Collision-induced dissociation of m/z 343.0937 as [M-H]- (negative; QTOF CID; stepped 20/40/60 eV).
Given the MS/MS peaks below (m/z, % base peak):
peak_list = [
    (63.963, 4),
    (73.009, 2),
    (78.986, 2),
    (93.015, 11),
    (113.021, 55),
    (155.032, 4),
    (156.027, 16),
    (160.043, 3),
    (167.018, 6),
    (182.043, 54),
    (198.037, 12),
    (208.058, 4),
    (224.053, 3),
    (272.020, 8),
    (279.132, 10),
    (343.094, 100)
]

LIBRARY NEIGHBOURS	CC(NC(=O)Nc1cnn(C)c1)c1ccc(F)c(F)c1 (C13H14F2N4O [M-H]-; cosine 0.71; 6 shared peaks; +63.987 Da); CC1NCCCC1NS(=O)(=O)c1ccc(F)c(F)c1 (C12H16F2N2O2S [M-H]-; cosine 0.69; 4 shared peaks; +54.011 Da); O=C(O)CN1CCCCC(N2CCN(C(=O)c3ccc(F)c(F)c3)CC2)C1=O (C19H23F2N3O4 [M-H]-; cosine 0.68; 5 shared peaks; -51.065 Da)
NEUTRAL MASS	344.1006
FORMULA	C15H18F2N2O3S
RDBE	7
GROUPS	amide; sulfone; tertiary amine; benzene ring; pyrrolidine; aryl fluoride
SMILES	O=C(NC1CS(=O)(=O)CC1N1CCCC1)c1ccc(F)c(F)c1
NAME	N-[1,1-dioxo-4-(pyrrolidin-1-yl)-1lambda6-thiolan-3-yl]-3,4-difluorobenzamide
